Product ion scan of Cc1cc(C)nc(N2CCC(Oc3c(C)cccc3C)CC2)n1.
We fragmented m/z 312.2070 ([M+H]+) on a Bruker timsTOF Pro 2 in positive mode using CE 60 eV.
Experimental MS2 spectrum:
176.1185:37 (C10H14N3+) / 162.1034:49 (C9H12N3+) / 150.1037:81 (C8H12N3+) / 148.0879:100 (C8H10N3+) / 136.0878:67 (C7H10N3+)
135.0922:21 (C8H11N2+) / 108.0687:39 (C6H8N2+) / 107.0612:74 (C6H7N2+)
CCS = 181.9
